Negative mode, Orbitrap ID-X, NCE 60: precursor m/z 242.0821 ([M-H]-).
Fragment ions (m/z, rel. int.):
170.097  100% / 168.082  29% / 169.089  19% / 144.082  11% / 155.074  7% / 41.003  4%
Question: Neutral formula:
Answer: C14H13NO3
Question: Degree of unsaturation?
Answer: 9
Question: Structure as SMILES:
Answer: Cc1ccc(-n2cc(C(=O)O)ccc2=O)cc1C
